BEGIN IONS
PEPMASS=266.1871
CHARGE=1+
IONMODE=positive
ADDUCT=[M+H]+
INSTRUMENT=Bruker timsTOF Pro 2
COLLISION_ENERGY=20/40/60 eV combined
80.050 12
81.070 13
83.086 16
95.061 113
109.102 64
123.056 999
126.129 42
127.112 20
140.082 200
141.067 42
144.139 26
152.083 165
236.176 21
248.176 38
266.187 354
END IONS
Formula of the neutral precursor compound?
C14H23N3O2
Structure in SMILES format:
CCc1nc(C(=O)NCC2CCOC2C(C)C)c[nH]1
Library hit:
2-ethyl-N-{[(2R,3R)-2-(propan-2-yl)oxolan-3-yl]methyl}-1H-imidazole-4-carboxamide
